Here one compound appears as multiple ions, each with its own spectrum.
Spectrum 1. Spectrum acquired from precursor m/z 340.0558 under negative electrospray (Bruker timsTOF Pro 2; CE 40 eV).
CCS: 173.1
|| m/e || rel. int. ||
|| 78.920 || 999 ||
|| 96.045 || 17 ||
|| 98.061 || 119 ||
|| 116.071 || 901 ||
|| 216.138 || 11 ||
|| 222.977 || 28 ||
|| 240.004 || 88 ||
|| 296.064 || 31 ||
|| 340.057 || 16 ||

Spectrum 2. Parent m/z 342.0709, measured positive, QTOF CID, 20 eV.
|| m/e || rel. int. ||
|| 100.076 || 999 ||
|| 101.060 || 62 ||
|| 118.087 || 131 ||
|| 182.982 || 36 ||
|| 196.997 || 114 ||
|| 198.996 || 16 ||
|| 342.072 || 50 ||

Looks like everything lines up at 341.0631 from 340.0558 as [M-H]-, 341.0636 from 342.0709 as [M+H]+ neutral.
Candidate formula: C15H20BrNO3. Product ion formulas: from the [M-H]- precursor, 296.064 C14H19BrNO-, 240.004 C10H11BrNO-, 116.071 C5H10NO2-, 98.061 C5H8NO-, 78.920 Br-. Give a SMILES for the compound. Cc1cc(CCC(=O)NC(C)CCC(=O)O)ccc1Br.
